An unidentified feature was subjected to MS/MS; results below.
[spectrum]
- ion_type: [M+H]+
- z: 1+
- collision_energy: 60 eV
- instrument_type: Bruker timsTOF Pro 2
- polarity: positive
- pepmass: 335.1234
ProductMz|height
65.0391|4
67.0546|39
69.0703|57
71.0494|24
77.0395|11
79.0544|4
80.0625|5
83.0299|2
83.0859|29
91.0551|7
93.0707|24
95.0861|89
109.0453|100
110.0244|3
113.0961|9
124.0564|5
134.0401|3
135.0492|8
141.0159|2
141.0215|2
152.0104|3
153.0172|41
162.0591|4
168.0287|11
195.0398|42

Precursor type [M+H]+; M(neutral) = 335.1234 - 1.0073 = 334.1161 Da.
Mass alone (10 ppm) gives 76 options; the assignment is C17H19FN2O2S, error +3.0 ppm, RDBE 9.
The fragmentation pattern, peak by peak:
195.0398 C9H8FN2S+, loss of C8H12O2
109.0453 C7H6F+, loss of C10H14N2O2S; fluorobenzyl
95.0861 C7H11+, loss of C10H9FN2O2S
69.0703 C5H9+, loss of C12H11FN2O2S
67.0546 C5H7+, loss of C12H13FN2O2S
The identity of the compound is C1CC(CC)(C(=O)Nc2ncc(-c3cccc(F)c3)s2)CCO1, formula C17H19FN2O2S.
